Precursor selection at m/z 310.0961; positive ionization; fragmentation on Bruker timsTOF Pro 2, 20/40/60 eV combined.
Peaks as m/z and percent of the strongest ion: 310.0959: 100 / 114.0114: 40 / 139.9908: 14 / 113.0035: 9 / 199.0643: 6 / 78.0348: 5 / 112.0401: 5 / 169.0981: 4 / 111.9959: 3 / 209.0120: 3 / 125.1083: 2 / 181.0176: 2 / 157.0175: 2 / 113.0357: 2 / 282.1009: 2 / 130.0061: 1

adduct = [M+H]+
formula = C14H16ClN3O3
name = 3-chloro-N-(1-methyl-2,5-dioxopyrrolidin-3-yl)-N-propylpyridine-4-carboxamide
smiles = CCCN(C(=O)c1ccncc1Cl)C1CC(=O)N(C)C1=O
